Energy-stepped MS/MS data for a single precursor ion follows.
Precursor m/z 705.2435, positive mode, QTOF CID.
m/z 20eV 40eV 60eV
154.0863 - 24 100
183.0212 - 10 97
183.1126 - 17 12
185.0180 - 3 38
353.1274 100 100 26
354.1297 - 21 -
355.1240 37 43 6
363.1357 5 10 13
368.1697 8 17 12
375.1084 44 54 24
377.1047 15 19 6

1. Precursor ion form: [2M+H]+
2. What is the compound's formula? C17H21ClN2O4
3. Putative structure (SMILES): O=C(NCc1cc(Cl)c2c(c1)OCCO2)N1CCC2(CCOC2)C1
